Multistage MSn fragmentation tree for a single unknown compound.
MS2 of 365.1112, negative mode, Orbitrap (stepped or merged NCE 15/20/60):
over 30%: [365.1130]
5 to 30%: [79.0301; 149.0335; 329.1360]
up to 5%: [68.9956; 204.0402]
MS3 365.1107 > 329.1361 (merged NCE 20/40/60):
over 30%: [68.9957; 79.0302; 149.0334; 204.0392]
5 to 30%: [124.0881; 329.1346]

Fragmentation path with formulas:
C13H17ClF3N6O- -(ClH)-> C13H16F3N6O-
How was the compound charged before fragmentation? [M+Cl]-
Composition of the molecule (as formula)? C13H17F3N6O
What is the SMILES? CCc1nn(C)cc1NC(=O)NCc1cc(C(F)(F)F)nn1C
